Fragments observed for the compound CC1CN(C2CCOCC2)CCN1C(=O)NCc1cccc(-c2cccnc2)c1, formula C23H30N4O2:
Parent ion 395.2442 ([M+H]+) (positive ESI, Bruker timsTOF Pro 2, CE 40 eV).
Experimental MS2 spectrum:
(101.1081 9) <C5H13N2+> | (113.1081 12) <C6H13N2+> | (168.0815 2) <C12H10N+> | (185.1657 100) <C10H21N2O+>
CCS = 191.8
